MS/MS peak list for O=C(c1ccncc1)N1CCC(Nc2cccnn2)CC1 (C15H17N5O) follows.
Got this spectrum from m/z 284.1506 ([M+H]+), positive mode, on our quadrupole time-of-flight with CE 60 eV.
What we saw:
tall [above 30% of base peak] at m/z 78.0339; 106.0290.
medium [5-30%] at m/z 96.0560.
short [below 5%] at m/z 80.0496.
Ion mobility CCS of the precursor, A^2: 166.6
